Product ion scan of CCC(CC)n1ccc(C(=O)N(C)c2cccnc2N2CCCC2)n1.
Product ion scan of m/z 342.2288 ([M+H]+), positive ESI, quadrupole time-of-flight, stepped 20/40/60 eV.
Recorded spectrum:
95.0242:100 134.0718:4 165.1030:29 176.1191:19 178.1339:2 201.0781:3 271.1556:3 342.2297:65
CCS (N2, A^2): 180.8
